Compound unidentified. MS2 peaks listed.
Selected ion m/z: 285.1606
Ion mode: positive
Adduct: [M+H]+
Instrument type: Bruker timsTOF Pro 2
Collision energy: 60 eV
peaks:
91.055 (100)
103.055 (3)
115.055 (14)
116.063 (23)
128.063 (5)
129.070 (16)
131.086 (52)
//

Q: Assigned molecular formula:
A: C17H20N2O2
Q: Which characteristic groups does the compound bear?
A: amide, benzene ring
Q: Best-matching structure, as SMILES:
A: Cc1noc(C)c1NC(=O)CC1CCCc2ccccc21
